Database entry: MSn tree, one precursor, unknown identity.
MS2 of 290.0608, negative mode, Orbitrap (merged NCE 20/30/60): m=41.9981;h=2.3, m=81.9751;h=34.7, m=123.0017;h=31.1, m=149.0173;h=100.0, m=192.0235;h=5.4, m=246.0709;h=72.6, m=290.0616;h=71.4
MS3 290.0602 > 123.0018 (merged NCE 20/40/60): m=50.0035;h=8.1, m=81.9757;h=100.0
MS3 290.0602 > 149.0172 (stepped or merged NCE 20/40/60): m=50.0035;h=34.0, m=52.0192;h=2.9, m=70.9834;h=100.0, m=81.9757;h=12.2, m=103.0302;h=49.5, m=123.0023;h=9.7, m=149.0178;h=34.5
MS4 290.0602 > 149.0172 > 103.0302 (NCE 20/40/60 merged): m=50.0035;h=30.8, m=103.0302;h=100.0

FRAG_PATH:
C13H12N3O3S- -(C6H7NO3)-> C7H5N2S- -(CH2S)-> C6H3N2-
1. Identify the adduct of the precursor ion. [M-H]-
2. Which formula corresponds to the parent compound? C13H13N3O3S
3. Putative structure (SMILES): Cc1nsc2ncc(C(=O)N3CCC(C(=O)O)C3)cc12
